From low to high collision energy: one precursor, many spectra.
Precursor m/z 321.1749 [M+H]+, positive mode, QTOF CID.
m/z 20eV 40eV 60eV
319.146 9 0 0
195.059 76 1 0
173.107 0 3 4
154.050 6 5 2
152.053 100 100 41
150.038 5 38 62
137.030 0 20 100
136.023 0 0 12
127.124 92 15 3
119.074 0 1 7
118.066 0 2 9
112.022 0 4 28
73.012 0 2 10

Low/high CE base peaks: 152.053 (C8H10NS+) / 137.030 (C7H7NS+).
{"fragments": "195.059 C9H11N2OS+, 152.053 C8H10NS+, 150.038 C8H8NS+, 137.030 C7H7NS+, 136.023 C7H6NS+, 127.124 C7H15N2+, 112.022 C5H6NS+", "formula": "C16H24N4OS", "smiles": "Cc1cnc(C(NC(=O)N2CCN(C3CC3)CC2)C2CC2)s1"}
